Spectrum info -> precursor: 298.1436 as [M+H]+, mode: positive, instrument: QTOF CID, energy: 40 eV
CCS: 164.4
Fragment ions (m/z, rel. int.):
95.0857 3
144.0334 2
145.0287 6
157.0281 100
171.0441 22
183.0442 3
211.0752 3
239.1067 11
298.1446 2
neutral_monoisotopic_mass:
297.1356
Formulas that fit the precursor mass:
C13H20ClN5O (+2.3 ppm), C15H20FNO4 (-4.4 ppm), C10H20FN3O6 (+9.1 ppm); 27 CHNOPSFCl formulas within 10 ppm
Formula:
C13H20ClN5O
Fragment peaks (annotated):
239.1067 C11H16ClN4+, 171.0441 C6H8ClN4+, 157.0281 C5H6ClN4+
Functional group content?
amide; piperidine; pyrimidine; aryl chloride
SMILES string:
CC(=O)NC(C)C1CCN(c2ncnc(N)c2Cl)CC1
